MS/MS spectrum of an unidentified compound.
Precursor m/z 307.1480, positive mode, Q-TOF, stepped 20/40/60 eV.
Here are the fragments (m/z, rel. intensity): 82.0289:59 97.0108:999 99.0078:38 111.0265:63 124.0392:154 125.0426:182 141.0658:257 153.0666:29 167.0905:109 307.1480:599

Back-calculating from [M+H]+, 307.1480 - 1.0073 yields a neutral mass of 306.1407 Da.
Q: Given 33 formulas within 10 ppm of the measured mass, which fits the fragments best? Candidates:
C16H22N2O2S +1.7 ppm, 98%
C13H23FN2O3S -2.0 ppm, 100%
C11H23ClN6S +4.5 ppm, 98%
Fragments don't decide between C16H22N2O2S and C13H23FN2O3S here. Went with C16H22N2O2S (+1.7 ppm, RDBE 7).
What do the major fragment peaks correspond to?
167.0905 C10H15S+, loss of C6H8N2O2
141.0658 C6H9N2O2+, loss of C10H14S
124.0392 C6H6NO2+, loss of C10H17NS
97.0108 C5H5S+, loss of C11H18N2O2
82.0289 C4H4NO+, loss of C12H19NOS
Possible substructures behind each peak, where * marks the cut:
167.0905 *C(c1cccs1)C(CC)CC
141.0658 *NC(=O)c1c(C)noc1C
124.0392 *C(=O)c1c(C)noc1C
97.0108 *C(*)c1cccs1
Everything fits CCC(CC)C(NC(=O)c1c(C)noc1C)c1cccs1, a C16H22N2O2S molecule.
